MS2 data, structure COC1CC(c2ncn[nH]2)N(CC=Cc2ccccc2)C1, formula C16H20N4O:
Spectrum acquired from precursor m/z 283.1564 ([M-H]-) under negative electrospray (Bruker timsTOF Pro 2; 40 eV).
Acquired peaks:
81.0335 999 C5H5O-
82.0410 217 C3H4N3-
94.0417 442 C4H4N3-
107.0488 218 C7H7O-
108.0569 77 C5H6N3-
118.0403 305 C6H4N3-
120.0557 389 C6H6N3-
122.0351 87 C5H4N3O-
133.0514 402 C6H5N4-
134.0589 69
145.0520 120 C7H5N4-
156.0813 215 C11H10N-
159.0669 250
168.0817 151 C12H10N-
249.1151 126 C15H13N4-
251.1291 59 C15H15N4-
CCS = 174.9
